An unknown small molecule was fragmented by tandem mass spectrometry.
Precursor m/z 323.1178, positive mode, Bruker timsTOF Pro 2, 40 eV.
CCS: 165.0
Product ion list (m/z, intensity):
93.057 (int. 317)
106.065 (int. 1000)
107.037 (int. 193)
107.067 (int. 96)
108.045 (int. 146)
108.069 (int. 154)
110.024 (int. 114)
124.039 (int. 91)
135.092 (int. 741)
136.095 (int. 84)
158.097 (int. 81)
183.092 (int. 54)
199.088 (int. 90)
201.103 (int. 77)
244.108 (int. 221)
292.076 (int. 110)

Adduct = [M+H]+
Neutral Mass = 322.1100
Fragments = 135.092 C8H11N2+, 106.065 C7H8N+, 93.057 C6H7N+
Formula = C14H18N4O3S
Smiles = CNS(=O)(=O)c1cc(C(=O)NCCc2cccnc2)n(C)c1
